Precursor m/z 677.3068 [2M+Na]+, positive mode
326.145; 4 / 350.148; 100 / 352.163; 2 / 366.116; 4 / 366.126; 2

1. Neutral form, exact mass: 327.1583
2. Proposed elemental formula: C18H21N3O3
3. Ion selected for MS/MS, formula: C36H42N6NaO6+
4. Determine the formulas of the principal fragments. 350.148 C18H21N3NaO3+
5. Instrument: Bruker timsTOF Pro 2
6. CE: 20 eV
7. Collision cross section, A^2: 258.3
